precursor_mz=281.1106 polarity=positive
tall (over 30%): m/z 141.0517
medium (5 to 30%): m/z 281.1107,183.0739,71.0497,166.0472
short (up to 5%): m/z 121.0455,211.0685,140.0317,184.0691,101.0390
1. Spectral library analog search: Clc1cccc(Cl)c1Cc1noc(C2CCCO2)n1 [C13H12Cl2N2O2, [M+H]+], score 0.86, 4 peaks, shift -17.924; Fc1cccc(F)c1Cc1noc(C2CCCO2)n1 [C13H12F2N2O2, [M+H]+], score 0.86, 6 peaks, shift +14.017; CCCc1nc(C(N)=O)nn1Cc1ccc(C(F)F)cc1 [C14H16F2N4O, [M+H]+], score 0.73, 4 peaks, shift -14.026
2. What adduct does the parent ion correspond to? [M+H]+
3. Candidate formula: C14H14F2N2O2
4. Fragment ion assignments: 183.0739 C9H9F2N2+; 141.0517 C8H7F2+; 71.0497 C4H7O+
5. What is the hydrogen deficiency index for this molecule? 8
6. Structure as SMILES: CC(c1noc(C2CCCO2)n1)c1c(F)cccc1F
7. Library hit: 3-[1-(2,6-difluorophenyl)ethyl]-5-(oxolan-2-yl)-1,2,4-oxadiazole
8. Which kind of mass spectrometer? Bruker timsTOF Pro 2
9. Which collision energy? 20 eV
10. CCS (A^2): 158.4
